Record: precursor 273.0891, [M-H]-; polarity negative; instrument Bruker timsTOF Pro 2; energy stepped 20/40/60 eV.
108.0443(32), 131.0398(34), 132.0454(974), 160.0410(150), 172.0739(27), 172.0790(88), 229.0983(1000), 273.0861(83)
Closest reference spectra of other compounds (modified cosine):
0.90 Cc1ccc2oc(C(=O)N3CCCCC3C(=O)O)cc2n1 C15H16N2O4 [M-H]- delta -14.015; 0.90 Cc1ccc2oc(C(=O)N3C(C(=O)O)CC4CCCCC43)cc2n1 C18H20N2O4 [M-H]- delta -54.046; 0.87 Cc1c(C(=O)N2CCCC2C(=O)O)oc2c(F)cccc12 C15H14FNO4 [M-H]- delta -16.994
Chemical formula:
C14H14N2O4
Title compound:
1-{5-methylfuro[3,2-b]pyridine-2-carbonyl}pyrrolidine-2-carboxylic acid
Molecular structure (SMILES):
Cc1ccc2oc(C(=O)N3CCCC3C(=O)O)cc2n1
